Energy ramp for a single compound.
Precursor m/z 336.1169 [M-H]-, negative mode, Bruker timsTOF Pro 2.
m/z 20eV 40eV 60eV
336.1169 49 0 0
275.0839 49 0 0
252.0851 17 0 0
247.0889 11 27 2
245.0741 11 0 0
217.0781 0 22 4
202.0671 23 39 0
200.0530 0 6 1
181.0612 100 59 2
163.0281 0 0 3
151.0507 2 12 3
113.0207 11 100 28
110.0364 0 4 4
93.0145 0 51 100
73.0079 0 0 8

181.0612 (C8H9N2O3-) rules the low-energy spectrum, and 93.0145 (C6H2F-) rules the high-energy one.
fragments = 275.0839 C14H12FN2O3-, 252.0851 C13H12F2NO2-, 202.0671 C12H9FNO-, 181.0612 C8H9N2O3-, 151.0507 C7H7N2O2-, 113.0207 C6H3F2-, 93.0145 C6H2F-
formula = C16H17F2N3O3
name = 2,5-difluoro-N-[(3-methyl-1,2,4-oxadiazol-5-yl)(oxan-4-yl)methyl]benzamide
smiles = Cc1noc(C(NC(=O)c2cc(F)ccc2F)C2CCOCC2)n1
